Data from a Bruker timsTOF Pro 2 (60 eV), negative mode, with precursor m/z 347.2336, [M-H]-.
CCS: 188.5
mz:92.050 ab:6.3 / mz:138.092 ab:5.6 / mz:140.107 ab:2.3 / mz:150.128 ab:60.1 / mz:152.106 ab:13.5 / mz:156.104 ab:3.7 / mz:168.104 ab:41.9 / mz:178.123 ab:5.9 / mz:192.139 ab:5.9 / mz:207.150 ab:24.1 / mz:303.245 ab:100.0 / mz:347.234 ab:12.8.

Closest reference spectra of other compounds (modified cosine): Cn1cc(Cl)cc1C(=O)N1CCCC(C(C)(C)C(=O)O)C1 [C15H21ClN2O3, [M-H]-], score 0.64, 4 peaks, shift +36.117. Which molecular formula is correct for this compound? C20H32N2O3. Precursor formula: C20H31N2O3-. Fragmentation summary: 303.245 C19H31N2O-, 207.150 C12H19N2O-, 168.104 C9H14NO2-, 152.106 C9H14NO-, 150.128 C10H16N-. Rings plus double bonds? 6. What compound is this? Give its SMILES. O=C(O)CCC1CCCCN1CC(=O)NC1C2CC3CC(C2)CC1C3.
